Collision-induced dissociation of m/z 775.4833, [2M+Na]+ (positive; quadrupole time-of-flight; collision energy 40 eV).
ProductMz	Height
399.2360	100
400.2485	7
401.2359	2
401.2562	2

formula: C20H32N4O3
precursor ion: C40H64N8NaO6+
